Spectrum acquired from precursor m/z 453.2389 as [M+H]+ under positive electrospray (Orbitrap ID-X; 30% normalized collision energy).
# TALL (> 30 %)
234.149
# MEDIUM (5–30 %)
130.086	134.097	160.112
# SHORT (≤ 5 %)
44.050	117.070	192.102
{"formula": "C26H32N2O5", "smiles": "CCOC(=O)C(CCc1ccccc1)NC(C)C(=O)N(CC(=O)O)C1Cc2ccccc2C1", "name": "Delapril"}
